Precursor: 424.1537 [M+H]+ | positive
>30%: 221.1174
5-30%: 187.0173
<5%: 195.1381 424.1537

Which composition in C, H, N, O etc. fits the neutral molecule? C19H25N3O6S
Does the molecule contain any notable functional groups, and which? amide, sulfonamide, benzene ring, pyrazole
Tentative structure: CCCOc1ccc(C(=O)NS(=O)(=O)c2cnn3c2OCCC3)c(OCCC)c1
Instrument: Orbitrap ID-X
Energy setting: NCE 15
